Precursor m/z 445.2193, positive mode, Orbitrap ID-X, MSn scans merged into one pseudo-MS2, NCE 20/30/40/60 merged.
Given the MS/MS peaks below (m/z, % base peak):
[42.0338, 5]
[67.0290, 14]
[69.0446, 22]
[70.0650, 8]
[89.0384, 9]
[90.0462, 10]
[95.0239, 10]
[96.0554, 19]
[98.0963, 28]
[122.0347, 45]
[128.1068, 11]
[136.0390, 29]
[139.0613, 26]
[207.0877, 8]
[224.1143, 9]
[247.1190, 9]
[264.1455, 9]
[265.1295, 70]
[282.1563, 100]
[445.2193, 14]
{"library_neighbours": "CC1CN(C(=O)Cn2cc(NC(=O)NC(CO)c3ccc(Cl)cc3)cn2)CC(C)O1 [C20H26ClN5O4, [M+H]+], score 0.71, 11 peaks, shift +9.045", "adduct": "[M+H]+", "candidate_formulas": "C21H28N6O5 (-0.2 ppm), C22H29FN6OS (+2.8 ppm), C19H33N4O6P (-3.9 ppm); 74 CHNOPSFCl formulas within 5 ppm", "formula": "C21H28N6O5", "groups": "amide; nitro; urea; benzene ring; morpholine; pyrazole", "smiles": "c1ccc([N+](=O)[O-])cc1C(CC)NC(=O)Nc1cnn(CC(=O)N2CC(C)OC(C)C2)c1"}
